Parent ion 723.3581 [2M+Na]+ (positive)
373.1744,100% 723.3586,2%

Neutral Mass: 350.1842
Formula: C18H26N2O5
Precursor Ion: C36H52N4NaO10+
Fragments: 373.1744 C18H26N2NaO5+
Instrument: Bruker timsTOF Pro 2
Collision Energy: 20 eV
Ccs: 256.7
